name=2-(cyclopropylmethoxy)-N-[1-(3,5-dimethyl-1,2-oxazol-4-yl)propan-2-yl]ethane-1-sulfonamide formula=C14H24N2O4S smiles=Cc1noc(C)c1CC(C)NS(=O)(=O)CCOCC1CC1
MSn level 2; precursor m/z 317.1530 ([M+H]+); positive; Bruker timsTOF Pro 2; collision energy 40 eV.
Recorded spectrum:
[138.0916, 100] <C8H12NO+>
[96.0809, 82] <C6H10N+>
[95.0729, 17] <C6H9N+>
[81.0575, 12] <C5H7N+>
[79.0546, 10] <C6H7+>
[81.0699, 9] <C6H9+>
[94.0655, 9] <C6H8N+>
[110.0604, 8] <C6H8NO+>
[68.0499, 7] <C4H6N+>
[80.0497, 7] <C5H6N+>
[97.0644, 5] <C6H9O+>
[152.0375, 5] <C4H10NO3S+>
[122.0599, 5] <C7H8NO+>
[124.0755, 5] <C7H10NO+>
[317.1536, 4] <C14H25N2O4S+>
[82.0650, 4] <C5H8N+>
[77.0388, 4]
[70.0646, 4] <C4H8N+>
[108.0811, 3] <C7H10N+>
[112.0755, 3] <C6H10NO+>
